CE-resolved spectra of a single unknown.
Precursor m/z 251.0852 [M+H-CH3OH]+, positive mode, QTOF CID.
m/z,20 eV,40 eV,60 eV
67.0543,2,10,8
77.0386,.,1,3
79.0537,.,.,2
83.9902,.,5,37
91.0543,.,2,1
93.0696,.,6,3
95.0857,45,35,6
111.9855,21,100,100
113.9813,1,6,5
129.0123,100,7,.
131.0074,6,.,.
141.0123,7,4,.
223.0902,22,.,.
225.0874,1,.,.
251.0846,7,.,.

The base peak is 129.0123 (C4H5N2OS+) when the collision energy is low and 111.9855 (C4H2NOS+) when it is high.
Fragments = 223.0902 C11H15N2OS+; 129.0123 C4H5N2OS+; 111.9855 C4H2NOS+; 95.0857 C7H11+; 83.9902 C3H2NS+; 67.0543 C5H7+
Formula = C13H18N2O3S
Smiles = COC(=O)C1(CNC(=O)c2cscn2)CCCCC1
